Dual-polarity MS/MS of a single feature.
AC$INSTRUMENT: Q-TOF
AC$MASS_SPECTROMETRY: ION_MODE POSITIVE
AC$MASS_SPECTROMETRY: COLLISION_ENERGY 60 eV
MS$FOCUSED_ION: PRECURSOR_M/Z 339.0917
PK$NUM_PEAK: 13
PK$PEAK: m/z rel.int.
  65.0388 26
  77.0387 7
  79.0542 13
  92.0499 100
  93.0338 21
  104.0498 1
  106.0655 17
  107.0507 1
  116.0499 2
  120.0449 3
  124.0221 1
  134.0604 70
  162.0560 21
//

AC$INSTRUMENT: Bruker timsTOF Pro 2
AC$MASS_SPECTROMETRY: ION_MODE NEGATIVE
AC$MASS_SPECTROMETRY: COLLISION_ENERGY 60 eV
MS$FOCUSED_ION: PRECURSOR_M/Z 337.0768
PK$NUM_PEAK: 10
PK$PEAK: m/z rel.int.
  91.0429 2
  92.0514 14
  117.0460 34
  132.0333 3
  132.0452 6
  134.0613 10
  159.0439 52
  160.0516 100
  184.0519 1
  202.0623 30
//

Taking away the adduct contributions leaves 338.0844 from 339.0917 as [M+H]+; 338.0841 from 337.0768 as [M-H]-.
1. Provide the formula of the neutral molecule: C17H14N4O2S
2. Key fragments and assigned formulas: from the [M-H]- precursor, 134.0613 C8H8NO-, 132.0452 C8H6NO-, 117.0460 C7H5N2-, 92.0514 C6H6N-
3. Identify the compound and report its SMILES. CC(=O)Nc1cccc(C(=O)Nc2nc(-c3ccccc3)ns2)c1
